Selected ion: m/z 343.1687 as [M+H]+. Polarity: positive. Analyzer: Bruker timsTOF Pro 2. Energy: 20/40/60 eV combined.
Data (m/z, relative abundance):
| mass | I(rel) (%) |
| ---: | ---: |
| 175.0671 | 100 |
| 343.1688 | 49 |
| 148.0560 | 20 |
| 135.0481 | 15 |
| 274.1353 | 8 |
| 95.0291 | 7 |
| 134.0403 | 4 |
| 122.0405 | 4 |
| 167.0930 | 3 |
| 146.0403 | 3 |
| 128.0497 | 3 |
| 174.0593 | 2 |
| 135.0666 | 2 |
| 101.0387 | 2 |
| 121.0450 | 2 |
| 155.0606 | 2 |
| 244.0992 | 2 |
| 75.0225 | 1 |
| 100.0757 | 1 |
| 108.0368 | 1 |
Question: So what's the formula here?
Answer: C17H19FN6O
Question: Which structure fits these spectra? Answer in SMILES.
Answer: COC1CC(c2ncn[nH]2)N(Cc2ccn(-c3ccc(F)cc3)n2)C1
